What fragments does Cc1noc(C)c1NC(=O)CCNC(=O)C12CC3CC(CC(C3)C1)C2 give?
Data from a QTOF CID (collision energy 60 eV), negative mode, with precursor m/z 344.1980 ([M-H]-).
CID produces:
111.056, 3 C5H7N2O-
123.020, 14 C5H3N2O2-
138.044, 6 C6H6N2O2-
177.128, 4 C12H17O-
178.124, 100 C11H16NO-
204.139, 3 C13H18NO-
